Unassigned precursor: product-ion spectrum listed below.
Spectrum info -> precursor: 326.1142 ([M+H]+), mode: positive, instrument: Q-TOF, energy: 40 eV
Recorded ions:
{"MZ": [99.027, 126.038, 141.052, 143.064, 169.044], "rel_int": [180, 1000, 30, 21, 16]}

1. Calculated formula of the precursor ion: C15H18F2N3OS+
2. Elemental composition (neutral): C15H17F2N3OS
3. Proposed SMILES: n1cc(CC)sc1CNC(=O)NCCc1cc(F)cc(F)c1
